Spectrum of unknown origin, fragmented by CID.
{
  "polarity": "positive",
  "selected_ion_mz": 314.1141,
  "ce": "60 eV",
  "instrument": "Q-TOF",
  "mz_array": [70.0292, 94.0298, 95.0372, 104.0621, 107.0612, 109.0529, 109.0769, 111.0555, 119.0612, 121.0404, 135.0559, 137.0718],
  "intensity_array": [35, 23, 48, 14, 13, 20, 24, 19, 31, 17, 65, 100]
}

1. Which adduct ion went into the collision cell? [M+H]+
2. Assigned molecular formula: C16H15N3O4
3. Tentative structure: c1ccc(CCC(=O)N2CCOc3ccncc32)cc1[N+](=O)[O-]
